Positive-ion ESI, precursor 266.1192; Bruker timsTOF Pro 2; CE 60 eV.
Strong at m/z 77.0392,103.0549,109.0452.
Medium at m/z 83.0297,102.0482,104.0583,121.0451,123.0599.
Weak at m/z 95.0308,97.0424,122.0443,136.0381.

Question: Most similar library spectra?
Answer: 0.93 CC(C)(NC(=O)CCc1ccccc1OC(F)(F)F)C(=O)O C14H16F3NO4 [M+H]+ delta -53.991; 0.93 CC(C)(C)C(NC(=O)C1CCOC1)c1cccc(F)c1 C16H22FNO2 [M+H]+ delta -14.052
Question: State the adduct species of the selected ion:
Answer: [M+H]+
Question: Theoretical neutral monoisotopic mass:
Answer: 265.1114
Question: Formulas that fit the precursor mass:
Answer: C14H16FNO3 (+1.9 ppm), C11H21Cl2N3 (+2.5 ppm), C9H20ClN5S (-3.3 ppm), C9H17ClFN5O (+5.1 ppm), C7H19N7S2 (-9.1 ppm); 17 CHNOPSFCl formulas within 10 ppm
Question: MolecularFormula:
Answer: C14H16FNO3
Question: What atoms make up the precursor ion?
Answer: C14H17FNO3+
Question: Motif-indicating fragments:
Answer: 109.0452 = fluorobenzyl
Question: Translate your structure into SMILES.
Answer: O=C(O)CN(C(=O)CCc1ccccc1F)C1CC1
